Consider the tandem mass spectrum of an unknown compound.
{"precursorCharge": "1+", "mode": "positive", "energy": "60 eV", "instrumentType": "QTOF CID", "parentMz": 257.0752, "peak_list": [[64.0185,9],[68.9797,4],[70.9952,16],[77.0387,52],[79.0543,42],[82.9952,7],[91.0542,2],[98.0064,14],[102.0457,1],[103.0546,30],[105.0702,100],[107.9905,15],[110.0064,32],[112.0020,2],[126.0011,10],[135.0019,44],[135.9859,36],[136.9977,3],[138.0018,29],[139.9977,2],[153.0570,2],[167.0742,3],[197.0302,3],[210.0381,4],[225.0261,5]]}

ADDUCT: [M+H]+
FORMULA: C14H12N2OS
NAME: 2-[(3-methylphenyl)methyl]-3H,4H-thieno[3,2-d]pyrimidin-4-one
SMILES: Cc1cccc(Cc2nc3ccsc3c(=O)[nH]2)c1
